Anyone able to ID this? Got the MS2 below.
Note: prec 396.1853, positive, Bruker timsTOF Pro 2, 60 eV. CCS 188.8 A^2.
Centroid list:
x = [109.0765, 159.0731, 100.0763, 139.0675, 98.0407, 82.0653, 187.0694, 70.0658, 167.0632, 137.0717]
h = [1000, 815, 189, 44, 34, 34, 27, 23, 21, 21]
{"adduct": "[M+H]+", "formula": "C18H23F2N5O3", "smiles": "Cc1nn(C(F)F)c(C)c1CC(=O)NC1(c2nc(C3CC3)no2)CCOCC1"}
